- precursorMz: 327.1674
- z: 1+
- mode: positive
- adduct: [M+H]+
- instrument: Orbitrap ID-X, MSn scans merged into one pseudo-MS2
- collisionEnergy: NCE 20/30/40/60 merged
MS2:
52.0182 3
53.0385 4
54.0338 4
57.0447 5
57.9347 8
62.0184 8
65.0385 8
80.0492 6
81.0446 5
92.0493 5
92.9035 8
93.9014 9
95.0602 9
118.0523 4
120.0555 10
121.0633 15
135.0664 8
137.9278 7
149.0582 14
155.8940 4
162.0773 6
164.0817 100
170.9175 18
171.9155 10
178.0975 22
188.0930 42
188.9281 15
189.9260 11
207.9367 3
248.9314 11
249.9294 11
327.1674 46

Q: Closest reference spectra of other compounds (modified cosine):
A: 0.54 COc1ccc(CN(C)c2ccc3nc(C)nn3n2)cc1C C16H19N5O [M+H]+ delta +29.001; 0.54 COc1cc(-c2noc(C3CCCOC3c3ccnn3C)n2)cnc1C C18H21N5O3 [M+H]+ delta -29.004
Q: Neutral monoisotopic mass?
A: 326.1604
Q: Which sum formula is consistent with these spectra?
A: C15H18N8O
Q: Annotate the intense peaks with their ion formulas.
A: 188.0930 C9H10N5+, 178.0975 C9H12N3O+, 164.0817 C8H10N3O+, 149.0582 C7H7N3O+, 121.0633 C6H7N3+
Q: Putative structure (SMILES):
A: Cc1nnc2ccc(N3CC(N(C)c4nccn(C)c4=O)C3)nn12
